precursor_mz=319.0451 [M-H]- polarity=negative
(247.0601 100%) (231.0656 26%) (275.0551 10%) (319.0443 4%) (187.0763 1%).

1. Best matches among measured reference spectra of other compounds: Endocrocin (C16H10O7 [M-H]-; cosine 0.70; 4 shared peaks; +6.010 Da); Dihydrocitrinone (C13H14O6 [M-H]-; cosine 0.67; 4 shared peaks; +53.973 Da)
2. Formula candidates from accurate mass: C10H17N4O2PS2 (-2.1 ppm), C15H12O8 (-2.6 ppm), C18H15Cl2F (-3.5 ppm), C10H9N8O3P (-3.6 ppm), C17H6F2N4O (+4.4 ppm); 43 CHNOPSFCl formulas within 5 ppm
3. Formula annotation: C15H12O8
4. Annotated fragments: 275.0551 C14H11O6-; 247.0601 C13H11O5-; 231.0656 C13H11O4-
5. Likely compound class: Benzenoids > Benzene and substituted derivatives > Benzoic acids and derivatives
6. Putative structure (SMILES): COc1cc(O)c(C(=O)O)c(-c2c(C)cc(C(=O)O)oc2=O)c1
7. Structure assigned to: alternarian acid
8. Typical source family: Pleosporaceae
9. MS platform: Orbitrap ID-X
10. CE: NCE 15
